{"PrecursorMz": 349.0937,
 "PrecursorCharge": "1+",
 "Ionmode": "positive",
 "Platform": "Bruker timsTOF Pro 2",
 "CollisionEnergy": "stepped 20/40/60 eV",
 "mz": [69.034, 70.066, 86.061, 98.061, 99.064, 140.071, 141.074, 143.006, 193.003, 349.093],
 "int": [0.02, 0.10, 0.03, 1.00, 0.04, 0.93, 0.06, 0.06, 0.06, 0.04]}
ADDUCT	[M+H]+
FORMULA	C15H16ClF3N2O2
SMILES	O=C(CCN1CCCC1=O)NC(c1ccc(Cl)cc1)C(F)(F)F
NAME	N-[1-(4-chlorophenyl)-2,2,2-trifluoroethyl]-3-(2-oxopyrrolidin-1-yl)propanamide
